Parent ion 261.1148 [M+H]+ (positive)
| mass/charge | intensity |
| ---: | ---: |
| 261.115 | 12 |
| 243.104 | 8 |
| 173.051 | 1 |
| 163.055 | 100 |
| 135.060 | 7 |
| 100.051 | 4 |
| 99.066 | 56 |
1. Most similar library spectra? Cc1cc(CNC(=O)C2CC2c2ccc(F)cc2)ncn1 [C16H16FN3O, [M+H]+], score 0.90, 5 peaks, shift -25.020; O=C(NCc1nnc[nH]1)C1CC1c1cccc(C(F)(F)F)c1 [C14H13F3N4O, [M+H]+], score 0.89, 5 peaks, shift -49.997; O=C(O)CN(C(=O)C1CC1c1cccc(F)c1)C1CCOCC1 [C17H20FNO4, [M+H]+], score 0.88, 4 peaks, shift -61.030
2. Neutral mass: 260.1073
3. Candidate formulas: C13H13FN4O (+0.7 ppm), C15H17ClN2 (-1.9 ppm), C13H21FS2 (+2.5 ppm), C10H14F2N4O2 (-3.7 ppm); 7 CHNOPSFCl formulas within 5 ppm
4. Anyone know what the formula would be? C13H13FN4O
5. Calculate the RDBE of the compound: 9
6. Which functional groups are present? amide; benzene ring; aryl fluoride
7. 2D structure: O=C(NCc1ncn[nH]1)C1CC1c1ccc(F)cc1
8. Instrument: Orbitrap ID-X
9. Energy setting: 20% (normalized)
